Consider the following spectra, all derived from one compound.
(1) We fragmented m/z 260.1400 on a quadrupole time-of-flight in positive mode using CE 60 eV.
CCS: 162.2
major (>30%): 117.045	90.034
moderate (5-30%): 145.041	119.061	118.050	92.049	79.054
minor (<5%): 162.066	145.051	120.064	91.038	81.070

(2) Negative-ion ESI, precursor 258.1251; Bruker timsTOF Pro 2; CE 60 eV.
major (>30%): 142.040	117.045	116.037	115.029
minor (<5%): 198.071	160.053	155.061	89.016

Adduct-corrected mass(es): 259.1327 from 260.1400 as [M+H]+; 259.1324 from 258.1251 as [M-H]-.
Question: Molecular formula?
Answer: C14H17N3O2
Question: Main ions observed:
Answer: from the [M-H]- precursor, 142.040 C8H4N3-; 117.045 C7H5N2-; 116.037 C7H4N2-; 115.029 C7H3N2-
Question: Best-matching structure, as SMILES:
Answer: O=C(NC1CCCC(O)C1)c1ccc2[nH]cnc2c1
